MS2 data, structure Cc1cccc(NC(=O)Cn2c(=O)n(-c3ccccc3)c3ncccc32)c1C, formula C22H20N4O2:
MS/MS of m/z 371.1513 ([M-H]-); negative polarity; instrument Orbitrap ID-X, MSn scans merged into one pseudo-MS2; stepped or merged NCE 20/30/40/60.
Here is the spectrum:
41.9984 7 CNO-
78.0349 6
91.0302 4
117.0459 6
118.0411 19 C6H4N3-
133.0282 6 C6H3N3O-
134.0360 12 C6H4N3O-
167.0614 5
169.0770 5
192.0566 5 C12H6N3-
194.0721 100 C12H8N3-
196.0877 8 C12H10N3-
210.0670 80 C12H8N3O-
224.0819 33 C13H10N3O-
335.1312 4
371.1500 18 C22H19N4O2-
